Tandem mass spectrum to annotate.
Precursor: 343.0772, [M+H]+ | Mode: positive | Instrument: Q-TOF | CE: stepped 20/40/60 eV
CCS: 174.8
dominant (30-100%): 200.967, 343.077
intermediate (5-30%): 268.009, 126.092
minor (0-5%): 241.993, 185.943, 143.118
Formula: C13H19BrN4O2. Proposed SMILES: CCc1n[nH]c(C(=O)N2CC3OCCN(C)C3C2)c1Br. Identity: 5-[(4aS,7aR)-4-methyl-octahydropyrrolo[3,4-b][1,4]oxazine-6-carbonyl]-4-bromo-3-ethyl-1H-pyrazole.
